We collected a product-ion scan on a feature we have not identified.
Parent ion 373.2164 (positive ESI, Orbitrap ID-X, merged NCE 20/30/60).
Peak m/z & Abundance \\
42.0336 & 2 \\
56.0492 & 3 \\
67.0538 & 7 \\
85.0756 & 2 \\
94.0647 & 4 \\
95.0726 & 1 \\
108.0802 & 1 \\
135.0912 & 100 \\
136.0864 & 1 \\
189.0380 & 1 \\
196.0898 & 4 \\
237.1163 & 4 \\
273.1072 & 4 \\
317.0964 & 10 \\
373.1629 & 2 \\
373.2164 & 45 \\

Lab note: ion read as [M+H]+, so M = 373.2164 - 1.0073 = 372.2091 Da.
26 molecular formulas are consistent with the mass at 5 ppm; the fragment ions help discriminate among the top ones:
C17H30FN4O2P +0.2 ppm, 90%
C19H28N6S -1.3 ppm, 90%
C16H26F2N6O2 +1.6 ppm, 90%
Candidate C19H28N6S preferred (-1.3 ppm, RDBE 9); candidates such as C16H26F2N6O2 achieve the same coverage only with more heteroatom kinds.
Fragment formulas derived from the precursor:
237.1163 C11H17N4S+, loss of C8H12N2
196.0898 C9H14N3S+, loss of C10H15N3
135.0912 C8H11N2+, loss of C11H18N4S
67.0538 C5H7+, loss of C14H22N6S
56.0492 C3H6N+, loss of C16H23N5S
Give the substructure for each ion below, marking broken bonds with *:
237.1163 *N1CCN(c2nc(SC)nc(C)c2C)CC1
135.0912 *Cc1c2c(nn1C)CCC2
Identified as CSc1nc(C)c(C)c(N2CCN(Cc3c4c(nn3C)CCC4)CC2)n1 (molecular formula C19H28N6S).
